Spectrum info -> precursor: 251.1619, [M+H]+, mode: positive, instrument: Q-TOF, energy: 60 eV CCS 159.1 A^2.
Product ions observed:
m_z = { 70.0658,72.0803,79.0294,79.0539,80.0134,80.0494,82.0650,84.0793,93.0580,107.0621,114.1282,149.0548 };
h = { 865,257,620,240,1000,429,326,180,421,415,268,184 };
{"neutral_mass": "250.1542", "precursor_ion": "C11H19N6O+", "fragments": "82.0650 C5H8N+, 80.0494 C5H6N+, 70.0658 C4H8N+", "formula": "C11H18N6O", "rdbe": "6", "groups": "alcohol, aniline nitrogen", "smiles": "CCCN(CC(C)(C)O)c1ccc2nnnn2n1", "name": "2-methyl-1-[propyl({[1,2,3,4]tetrazolo[1,5-b]pyridazin-6-yl})amino]propan-2-ol"}
